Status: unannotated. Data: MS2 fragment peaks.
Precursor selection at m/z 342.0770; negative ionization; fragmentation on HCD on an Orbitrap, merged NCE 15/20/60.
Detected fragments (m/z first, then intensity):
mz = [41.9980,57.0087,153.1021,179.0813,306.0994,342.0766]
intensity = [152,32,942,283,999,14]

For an [M+Cl]- ion, the uncharged species has mass 342.0770 - 34.9694 = 307.1076 Da.
5 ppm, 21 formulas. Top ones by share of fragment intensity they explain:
C13H14FN5O3 -1.5 ppm, 100%
C14H18N3O3P -3.2 ppm, 100%
C15H18ClN3O2 -3.8 ppm, 100%
C7H20Cl2FN7O -4.7 ppm, 81%
Fragment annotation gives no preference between C15H18ClN3O2 and C13H14FN5O3; C15H18ClN3O2 is the formula (-3.8 ppm, RDBE 8).
Fragment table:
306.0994 C15H17ClN3O2-, loss of hydrogen chloride (ClH)
179.0813 C9H11N2O2-, loss of C6H7Cl2N
153.1021 C8H13N2O-, loss of C7H5Cl2NO
57.0087 CHN2O-, loss of C14H17Cl2NO
41.9980 CNO-, loss of C14H18Cl2N2O; cyanate
Give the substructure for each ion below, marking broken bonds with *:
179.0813 *C(=O)NNC(=O)C1C2CCCCC21
153.1021 *NNC(=O)C1C2CCCCC21
The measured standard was 2-(bicyclo[4.1.0]hept-7-ylcarbonyl)-N-(4-chlorophenyl)hydrazinecarboxamide (C15H18ClN3O2), SMILES O=C(NNC(=O)C1C2CCCCC21)Nc1ccc(Cl)cc1.
Likely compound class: Benzene and substituted derivatives / N-phenylureas
